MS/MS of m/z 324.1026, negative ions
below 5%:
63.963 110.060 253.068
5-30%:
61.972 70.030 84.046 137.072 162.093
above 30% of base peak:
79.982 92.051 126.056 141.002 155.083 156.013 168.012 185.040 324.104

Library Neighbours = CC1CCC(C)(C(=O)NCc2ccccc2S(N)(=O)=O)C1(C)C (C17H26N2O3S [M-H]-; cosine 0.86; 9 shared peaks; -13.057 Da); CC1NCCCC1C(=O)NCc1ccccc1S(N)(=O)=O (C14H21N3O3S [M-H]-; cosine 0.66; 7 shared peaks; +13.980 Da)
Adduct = [M-H]-
Neutral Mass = 325.1096
Formula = C14H19N3O4S
Smiles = CC1(C(=O)NCc2ccccc2S(N)(=O)=O)CCC(=O)NC1
Name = 3-methyl-6-oxo-N-[(2-sulfamoylphenyl)methyl]piperidine-3-carboxamide
Instrument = Bruker timsTOF Pro 2
Collision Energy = 40 eV
Ccs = 172.8
